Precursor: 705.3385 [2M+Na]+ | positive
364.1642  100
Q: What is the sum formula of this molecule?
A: C19H23N3O3
Q: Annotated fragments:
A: 364.1642 C19H23N3NaO3+
Q: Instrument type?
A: Bruker timsTOF Pro 2
Q: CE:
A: 20/40/60 eV combined
Q: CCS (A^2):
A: 271.2
